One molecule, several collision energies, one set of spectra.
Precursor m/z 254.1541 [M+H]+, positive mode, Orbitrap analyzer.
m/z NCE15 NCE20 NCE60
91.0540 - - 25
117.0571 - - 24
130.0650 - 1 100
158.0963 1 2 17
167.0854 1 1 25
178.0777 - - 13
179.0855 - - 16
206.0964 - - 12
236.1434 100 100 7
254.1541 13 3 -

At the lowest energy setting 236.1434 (C17H18N+) is the base peak; at the highest, 130.0650 (C9H8N+) is.
FORMULA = C17H19NO
SMILES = OC(c1ccccc1)(c1ccccc1)C1CCCN1
